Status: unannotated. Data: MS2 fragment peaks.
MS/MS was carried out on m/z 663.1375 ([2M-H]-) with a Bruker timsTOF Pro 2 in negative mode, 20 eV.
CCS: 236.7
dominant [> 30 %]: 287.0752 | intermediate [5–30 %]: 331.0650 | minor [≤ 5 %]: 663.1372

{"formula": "C15H10F2N4O3", "smiles": "Fc1ccc(F)c(C(NC(=O)c2ccc3[nH]nnc3c2)C(=O)O)c1"}
